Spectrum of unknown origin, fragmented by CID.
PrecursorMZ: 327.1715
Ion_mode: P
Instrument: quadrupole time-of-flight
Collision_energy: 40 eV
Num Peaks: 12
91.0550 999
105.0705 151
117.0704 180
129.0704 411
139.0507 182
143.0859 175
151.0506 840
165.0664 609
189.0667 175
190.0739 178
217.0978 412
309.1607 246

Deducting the [M+H]+ adduct from the precursor gives 327.1715 - 1.0073 = 326.1642 Da.
Of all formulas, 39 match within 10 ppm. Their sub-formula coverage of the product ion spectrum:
C12H22N8OS +1.5 ppm, 96%
C19H22N2O3 +3.6 ppm, 100%
C14H23ClN6O +6.2 ppm, 96%
C13H23N6O2P +6.8 ppm, 100%
C12H19FN8O2 +8.3 ppm, 100%
Tie-break: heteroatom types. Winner C19H22N2O3 (+3.6 ppm, RDBE 10); runner-up C13H23N6O2P needs more element kinds.
How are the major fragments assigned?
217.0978 C12H13N2O2+, loss of C7H10O
165.0664 C8H9N2O2+, loss of C11H14O
151.0506 C7H7N2O2+, loss of C12H16O
129.0704 C10H9+, loss of C9H14N2O3
91.0550 C7H7+, loss of C12H16N2O3; benzyl/tropylium
Possible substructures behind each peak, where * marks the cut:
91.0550 *Cc1ccccc1
The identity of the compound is O=C(O)c1ccc(N2CCCC(CO)(Cc3ccccc3)C2)nc1, formula C19H22N2O3.
